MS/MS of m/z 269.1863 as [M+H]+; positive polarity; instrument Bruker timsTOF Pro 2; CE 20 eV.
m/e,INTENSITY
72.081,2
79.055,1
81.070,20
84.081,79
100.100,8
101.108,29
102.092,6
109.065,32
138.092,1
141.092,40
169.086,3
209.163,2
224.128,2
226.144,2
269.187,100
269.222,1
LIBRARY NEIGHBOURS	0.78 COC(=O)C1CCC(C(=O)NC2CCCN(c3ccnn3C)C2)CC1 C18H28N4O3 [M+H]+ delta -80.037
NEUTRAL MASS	268.1787
CANDIDATE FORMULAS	C14H24N2O3 (+1.2 ppm), C7H24N8OS (-1.3 ppm), C9H25ClN6O (+4.4 ppm), C14H27ClF2 (+7.8 ppm), C12H21FN6 (-8.0 ppm); 10 CHNOPSFCl formulas within 10 ppm
FORMULA	C14H24N2O3
PRECURSOR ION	C14H25N2O3+
SMILES	COC(=O)C1CCC(C(=O)N2CC(N(C)C)C2)CC1
